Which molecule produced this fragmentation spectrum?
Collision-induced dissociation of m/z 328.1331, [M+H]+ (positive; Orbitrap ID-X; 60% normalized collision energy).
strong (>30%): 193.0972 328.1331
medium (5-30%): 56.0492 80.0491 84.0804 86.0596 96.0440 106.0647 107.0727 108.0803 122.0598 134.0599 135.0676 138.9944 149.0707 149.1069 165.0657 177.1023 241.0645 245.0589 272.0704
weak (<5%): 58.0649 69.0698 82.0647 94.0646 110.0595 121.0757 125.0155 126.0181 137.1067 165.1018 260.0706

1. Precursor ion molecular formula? C14H22N3O4S+
2. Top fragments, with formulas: 241.0645 C10H13N2O3S+; 84.0804 C5H10N+; 56.0492 C3H6N+
3. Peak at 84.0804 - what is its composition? C5H10N+
4. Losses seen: C4H9NO (morpholine) to 241.0645
5. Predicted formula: C14H21N3O4S
6. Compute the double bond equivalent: 6
7. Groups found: lactam; sulfonamide; morpholine
8. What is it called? 2-ETHYL-8-(MORPHOLINE-4-SULFONYL)-1H,2H,3H,4H,5H-PYRROLO[1,2-A][1,4]DIAZEPIN-1-ONE
9. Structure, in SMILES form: CCN1CCCn2cc(S(=O)(=O)N3CCOCC3)cc2C1=O
